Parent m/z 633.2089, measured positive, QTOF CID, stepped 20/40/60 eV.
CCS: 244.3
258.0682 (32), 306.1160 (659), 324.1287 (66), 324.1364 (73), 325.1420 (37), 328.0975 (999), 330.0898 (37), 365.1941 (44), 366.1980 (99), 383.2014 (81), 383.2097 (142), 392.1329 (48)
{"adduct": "[2M+Na]+", "formula": "C16H19NO3S", "smiles": "O=S(=O)(c1cccc2ccccc12)N1CCCC(CO)C1"}
